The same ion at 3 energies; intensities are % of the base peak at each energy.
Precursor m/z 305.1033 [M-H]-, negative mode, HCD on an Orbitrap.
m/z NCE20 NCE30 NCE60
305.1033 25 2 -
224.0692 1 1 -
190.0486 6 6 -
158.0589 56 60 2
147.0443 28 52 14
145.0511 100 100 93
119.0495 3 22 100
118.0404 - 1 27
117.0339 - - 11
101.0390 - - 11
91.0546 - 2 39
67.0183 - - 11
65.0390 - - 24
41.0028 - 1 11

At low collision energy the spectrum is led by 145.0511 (C7H5N4-); at high energy, 119.0495 (C8H7O-) takes over.
1. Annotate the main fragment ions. 158.0589 C8H6N4-, 147.0443 C9H7O2-, 145.0511 C7H5N4-, 119.0495 C8H7O-, 117.0339 C8H5O-, 101.0390 C8H5-, 67.0183 C4H3O-, 65.0390 C5H5-
2. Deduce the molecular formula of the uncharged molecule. C17H14N4O2
3. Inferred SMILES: c1cncc2ncnc(NCC(c3ccco3)c3ccco3)c12
